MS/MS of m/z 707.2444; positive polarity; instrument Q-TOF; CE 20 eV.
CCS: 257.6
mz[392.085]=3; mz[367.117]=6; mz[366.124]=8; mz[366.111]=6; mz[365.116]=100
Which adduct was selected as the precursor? [2M+H]+. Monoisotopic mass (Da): 353.1176. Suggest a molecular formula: C19H16FN3O3.
